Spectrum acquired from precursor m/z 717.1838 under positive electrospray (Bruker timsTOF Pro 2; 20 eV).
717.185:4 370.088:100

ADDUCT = [2M+Na]+
NEUTRAL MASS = 347.0969
FORMULA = C18H15F2NO4
